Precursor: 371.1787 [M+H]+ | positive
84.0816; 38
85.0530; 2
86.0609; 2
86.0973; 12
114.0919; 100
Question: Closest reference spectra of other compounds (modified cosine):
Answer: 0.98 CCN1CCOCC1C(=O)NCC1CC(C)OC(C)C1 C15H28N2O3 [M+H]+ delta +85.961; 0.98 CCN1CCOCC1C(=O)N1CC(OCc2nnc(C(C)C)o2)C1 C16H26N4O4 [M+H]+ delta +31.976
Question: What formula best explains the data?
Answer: C18H24F2N2O4
Question: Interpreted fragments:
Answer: 114.0919 C6H12NO+, 86.0973 C5H12N+, 84.0816 C5H10N+
Question: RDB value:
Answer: 7
Question: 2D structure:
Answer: CCN1CCOCC1C(=O)N1CCOC(c2cccc(OC(F)F)c2)C1
Question: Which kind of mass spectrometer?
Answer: Bruker timsTOF Pro 2
Question: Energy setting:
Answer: 60 eV
Question: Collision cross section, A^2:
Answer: 178.2
